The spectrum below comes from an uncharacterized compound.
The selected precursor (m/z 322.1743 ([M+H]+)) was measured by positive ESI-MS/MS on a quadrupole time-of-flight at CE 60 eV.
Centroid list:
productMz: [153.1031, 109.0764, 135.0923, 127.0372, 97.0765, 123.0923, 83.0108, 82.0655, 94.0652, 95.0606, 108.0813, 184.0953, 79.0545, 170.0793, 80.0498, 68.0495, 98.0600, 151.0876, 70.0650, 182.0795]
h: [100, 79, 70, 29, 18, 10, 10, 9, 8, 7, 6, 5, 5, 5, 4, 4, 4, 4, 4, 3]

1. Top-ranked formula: C14H22F3N3O2
2. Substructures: tertiary amine, morpholine, pyrazole, trifluoromethyl
3. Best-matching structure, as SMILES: C(F)(F)(F)COCCN1CCOC(Cn2nc(C)cc2C)C1
